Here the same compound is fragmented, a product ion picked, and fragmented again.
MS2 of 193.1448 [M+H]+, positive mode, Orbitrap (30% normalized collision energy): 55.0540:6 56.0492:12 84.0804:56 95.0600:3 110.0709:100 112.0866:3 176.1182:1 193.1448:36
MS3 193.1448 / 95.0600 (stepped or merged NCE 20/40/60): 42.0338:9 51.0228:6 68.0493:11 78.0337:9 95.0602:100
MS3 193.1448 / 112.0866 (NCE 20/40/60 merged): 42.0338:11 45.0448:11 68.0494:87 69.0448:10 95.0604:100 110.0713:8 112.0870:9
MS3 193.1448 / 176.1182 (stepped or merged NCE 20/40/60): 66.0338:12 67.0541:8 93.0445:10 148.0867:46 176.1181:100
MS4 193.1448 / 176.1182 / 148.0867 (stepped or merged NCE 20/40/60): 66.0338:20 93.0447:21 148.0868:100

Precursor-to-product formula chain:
C10H17N4+, minus C5H10N2 gives C5H7N2+
C10H17N4+, minus H3N gives C10H14N3+, minus C2H4 gives C8H10N3+
What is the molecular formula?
C10H16N4
Molecular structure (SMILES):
Cc1cc(NC2CCNCC2)ncn1
